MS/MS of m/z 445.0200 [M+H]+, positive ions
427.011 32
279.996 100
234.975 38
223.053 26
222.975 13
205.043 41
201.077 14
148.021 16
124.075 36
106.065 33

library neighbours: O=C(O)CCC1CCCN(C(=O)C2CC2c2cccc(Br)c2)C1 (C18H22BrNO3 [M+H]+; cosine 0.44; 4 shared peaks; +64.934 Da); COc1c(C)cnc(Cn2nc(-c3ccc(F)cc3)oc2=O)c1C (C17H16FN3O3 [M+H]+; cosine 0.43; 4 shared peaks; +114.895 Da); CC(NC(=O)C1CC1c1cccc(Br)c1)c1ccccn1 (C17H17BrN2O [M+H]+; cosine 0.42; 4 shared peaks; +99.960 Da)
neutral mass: 444.0143
formula: C20H17BrN2O3S
fragments: 427.011 C20H16BrN2O2S+, 279.996 C12H11BrNO2+, 205.043 C10H9N2OS+, 124.075 C7H10NO+, 106.065 C7H8N+
neutral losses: H2O (water) to 427.011
smiles: O=C(COc1ccc2ccccc2c1Br)NC(=S)Nc1cccc(CO)c1
instrument: Orbitrap ID-X
collision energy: 20% (normalized)
